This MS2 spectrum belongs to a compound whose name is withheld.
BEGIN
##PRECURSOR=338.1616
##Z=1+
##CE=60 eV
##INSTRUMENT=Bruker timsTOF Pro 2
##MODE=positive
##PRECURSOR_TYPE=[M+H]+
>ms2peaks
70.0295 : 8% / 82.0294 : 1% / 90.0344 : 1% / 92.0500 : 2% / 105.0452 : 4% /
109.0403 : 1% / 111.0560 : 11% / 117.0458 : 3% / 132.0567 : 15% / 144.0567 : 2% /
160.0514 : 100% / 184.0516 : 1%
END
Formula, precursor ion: C18H20N5O2+. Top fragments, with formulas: 160.0514 C8H6N3O+; 132.0567 C7H6N3+; 111.0560 C5H7N2O+. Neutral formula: C18H19N5O2. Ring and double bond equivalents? 12. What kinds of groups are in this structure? amide; methoxy; benzene ring; imidazole; pyrimidine. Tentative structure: COc1cc(C(=O)Nc2nc3ccccc3n2C2CCCC2)ncn1.
